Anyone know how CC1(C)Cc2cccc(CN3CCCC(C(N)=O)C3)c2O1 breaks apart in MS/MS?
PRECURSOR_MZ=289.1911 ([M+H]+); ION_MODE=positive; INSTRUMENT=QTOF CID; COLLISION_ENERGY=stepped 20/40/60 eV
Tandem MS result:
m/z 91.054: 0.30 [C7H7+], 105.070: 0.07 [C8H9+], 119.050: 0.41 [C8H7O+], 128.063: 0.02 [C10H8+], 133.065: 0.02 [C9H9O+], 133.101: 0.02 [C10H13+], 161.097: 1.00 [C11H13O+], 289.192: 0.39 [C17H25N2O2+].
